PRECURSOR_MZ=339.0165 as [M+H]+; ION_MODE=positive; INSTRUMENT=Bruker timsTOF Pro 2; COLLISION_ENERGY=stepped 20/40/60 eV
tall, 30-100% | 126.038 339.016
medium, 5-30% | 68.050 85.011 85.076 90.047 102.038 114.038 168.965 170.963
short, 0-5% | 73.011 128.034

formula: C14H15BrN2OS
smiles: Cc1nc(C)c(CNC(=O)Cc2ccccc2Br)s1
name: 2-(2-bromophenyl)-N-[(2,4-dimethyl-1,3-thiazol-5-yl)methyl]acetamide
